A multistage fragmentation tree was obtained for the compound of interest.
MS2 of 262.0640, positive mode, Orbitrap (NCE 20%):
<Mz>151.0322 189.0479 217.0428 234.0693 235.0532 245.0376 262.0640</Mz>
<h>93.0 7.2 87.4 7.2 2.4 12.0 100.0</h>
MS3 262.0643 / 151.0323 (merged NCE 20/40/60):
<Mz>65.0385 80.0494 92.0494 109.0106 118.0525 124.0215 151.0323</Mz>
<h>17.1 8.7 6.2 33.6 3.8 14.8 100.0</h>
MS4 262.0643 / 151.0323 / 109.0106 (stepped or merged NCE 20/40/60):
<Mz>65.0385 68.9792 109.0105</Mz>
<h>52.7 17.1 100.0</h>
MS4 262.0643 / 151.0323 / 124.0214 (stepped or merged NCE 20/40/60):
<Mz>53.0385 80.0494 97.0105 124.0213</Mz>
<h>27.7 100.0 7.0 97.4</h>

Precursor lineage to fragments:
C12H12N3O2S+, minus C5H5NO2 gives C7H7N2S+, minus CH2N2 gives C6H5S+
C12H12N3O2S+, minus C5H5NO2 gives C7H7N2S+, minus CHN gives C6H6NS+
ADDUCT	[M+H]+
FORMULA	C12H11N3O2S
SMILES	O=C1CCC(Nc2nc3ccccc3s2)C(=O)N1
